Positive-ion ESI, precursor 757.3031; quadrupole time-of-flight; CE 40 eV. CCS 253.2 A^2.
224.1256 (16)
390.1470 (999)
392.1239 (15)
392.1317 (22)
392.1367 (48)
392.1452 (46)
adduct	[2M+Na]+
formula	C17H25N3O4S
name	1-(2,3-dimethylphenyl)-N-(2-ethanesulfonamidoethyl)-5-oxopyrrolidine-3-carboxamide
smiles	CCS(=O)(=O)NCCNC(=O)C1CC(=O)N(c2cccc(C)c2C)C1
